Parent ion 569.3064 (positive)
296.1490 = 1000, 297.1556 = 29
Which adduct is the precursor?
[2M+Na]+
Which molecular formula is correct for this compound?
C14H19N5O
Instrument:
Bruker timsTOF Pro 2
Which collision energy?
20 eV
CCS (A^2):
241.5
